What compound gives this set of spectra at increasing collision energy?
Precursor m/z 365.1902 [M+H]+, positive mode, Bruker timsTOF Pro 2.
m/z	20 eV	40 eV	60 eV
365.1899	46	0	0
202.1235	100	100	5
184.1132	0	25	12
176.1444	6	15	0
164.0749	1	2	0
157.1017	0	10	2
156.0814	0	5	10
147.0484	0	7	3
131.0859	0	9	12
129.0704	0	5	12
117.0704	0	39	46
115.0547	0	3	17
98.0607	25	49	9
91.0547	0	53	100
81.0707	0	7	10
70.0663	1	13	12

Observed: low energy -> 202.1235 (C13H16NO+) base peak; high energy -> 91.0547 (C7H7+) base peak.
Fragments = 202.1235 C13H16NO+, 184.1132 C13H14N+, 176.1444 C12H18N+, 156.0814 C11H10N+, 131.0859 C10H11+, 129.0704 C10H9+, 117.0704 C9H9+, 115.0547 C9H7+
Formula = C19H28N2O3S
Name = N-[(1,1-dioxo-1lambda6-thian-4-yl)methyl]-2-(2-phenylethyl)pyrrolidine-1-carboxamide
Smiles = O=C(NCC1CCS(=O)(=O)CC1)N1CCCC1CCc1ccccc1
